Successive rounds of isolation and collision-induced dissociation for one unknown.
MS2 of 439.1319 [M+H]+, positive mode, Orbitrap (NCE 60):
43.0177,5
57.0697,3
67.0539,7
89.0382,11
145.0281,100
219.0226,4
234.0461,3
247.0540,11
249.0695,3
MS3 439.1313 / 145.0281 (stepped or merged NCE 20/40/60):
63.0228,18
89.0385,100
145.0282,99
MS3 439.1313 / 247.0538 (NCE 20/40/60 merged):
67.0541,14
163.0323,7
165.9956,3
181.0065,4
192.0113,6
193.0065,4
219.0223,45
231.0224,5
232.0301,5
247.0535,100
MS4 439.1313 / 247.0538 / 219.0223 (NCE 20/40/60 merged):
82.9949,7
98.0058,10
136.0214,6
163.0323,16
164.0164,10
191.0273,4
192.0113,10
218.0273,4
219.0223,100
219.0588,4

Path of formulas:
C23H23N2O5S+, minus C11H12O3 gives C12H11N2O2S+, minus C2H4 gives C10H7N2O2S+
1. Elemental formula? C23H22N2O5S
2. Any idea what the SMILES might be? COc1ccc(OC)c2sc(N(CC3CCCO3)C(=O)c3cc4ccccc4o3)nc12
